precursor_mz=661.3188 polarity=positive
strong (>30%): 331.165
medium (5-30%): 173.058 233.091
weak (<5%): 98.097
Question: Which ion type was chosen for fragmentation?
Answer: [2M+H]+
Question: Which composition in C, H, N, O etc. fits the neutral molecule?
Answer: C16H21F3N2O2
Question: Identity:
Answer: 3-{[2-methyl-4-(trifluoromethyl)phenyl]methyl}-1-[(1r,4r)-4-hydroxycyclohexyl]urea
Question: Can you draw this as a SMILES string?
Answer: C1(O)CCC(NC(=O)NCc2ccc(C(F)(F)F)cc2C)CC1
Question: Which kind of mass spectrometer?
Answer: Bruker timsTOF Pro 2
Question: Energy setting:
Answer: 20/40/60 eV combined
Question: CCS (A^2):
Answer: 255.6
